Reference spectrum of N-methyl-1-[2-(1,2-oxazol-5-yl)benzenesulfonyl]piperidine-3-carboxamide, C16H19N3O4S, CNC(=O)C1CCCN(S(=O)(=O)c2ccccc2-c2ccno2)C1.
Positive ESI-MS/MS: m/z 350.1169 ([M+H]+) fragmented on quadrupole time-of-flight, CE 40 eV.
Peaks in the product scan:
strong (>30%): 84.0822 153.0019 208.0069 237.0347 291.0804
medium (5-30%): 89.0397 109.0116 116.0504 144.0450 220.0077 249.0338
weak (<5%): 83.0745 110.0594 134.0064 135.9967 136.0003 162.0004 172.0765 189.9991 292.0877
